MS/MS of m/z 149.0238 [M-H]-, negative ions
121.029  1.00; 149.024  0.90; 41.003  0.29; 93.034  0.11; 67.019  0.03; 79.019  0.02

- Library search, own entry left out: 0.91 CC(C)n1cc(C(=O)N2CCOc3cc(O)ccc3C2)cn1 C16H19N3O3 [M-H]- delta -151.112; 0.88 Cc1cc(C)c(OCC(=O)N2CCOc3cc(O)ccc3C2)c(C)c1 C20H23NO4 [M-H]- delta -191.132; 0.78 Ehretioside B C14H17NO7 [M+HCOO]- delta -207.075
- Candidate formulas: C3H7ClN4O (+1.6 ppm), C6H8F2S (-2.7 ppm), C8H6O3 (-4.1 ppm)
- Deduce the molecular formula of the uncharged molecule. C8H6O3
- How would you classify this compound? Organoheterocyclic compounds / Benzofurans
- Which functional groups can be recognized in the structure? ketone, phenol, benzene ring
- Compound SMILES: O=C1COc2cc(O)ccc21
- Identity: 6-hydroxybenzofuran-3(2H)-one
- MS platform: Orbitrap ID-X, MSn scans merged into one pseudo-MS2
- Energy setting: NCE 20/40/45/60 merged
